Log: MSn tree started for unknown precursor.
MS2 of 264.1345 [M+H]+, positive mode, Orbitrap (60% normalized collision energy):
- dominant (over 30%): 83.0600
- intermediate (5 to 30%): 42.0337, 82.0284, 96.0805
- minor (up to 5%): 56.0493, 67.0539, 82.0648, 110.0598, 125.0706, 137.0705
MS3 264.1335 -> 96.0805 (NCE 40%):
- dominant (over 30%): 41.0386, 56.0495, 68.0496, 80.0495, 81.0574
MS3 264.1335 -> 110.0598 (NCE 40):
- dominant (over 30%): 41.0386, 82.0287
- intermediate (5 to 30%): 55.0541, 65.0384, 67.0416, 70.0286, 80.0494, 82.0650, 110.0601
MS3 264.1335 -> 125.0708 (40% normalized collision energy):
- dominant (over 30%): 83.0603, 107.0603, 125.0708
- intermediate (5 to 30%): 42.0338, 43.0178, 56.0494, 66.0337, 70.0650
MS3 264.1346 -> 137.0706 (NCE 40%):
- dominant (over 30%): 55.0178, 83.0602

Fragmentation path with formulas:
C13H18N3O3+ -(C7H8N2O3)-> C6H10N+
C13H18N3O3+ -(C7H10N2O2)-> C6H8NO+
C13H18N3O3+ -(C7H9NO2)-> C6H9N2O+
C13H18N3O3+ -(C6H9NO2)-> C7H9N2O+
- Suggest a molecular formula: C13H17N3O3
- Canonical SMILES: Cn1cncc1C1C(C(=O)O)CCC(=O)N1C1CC1
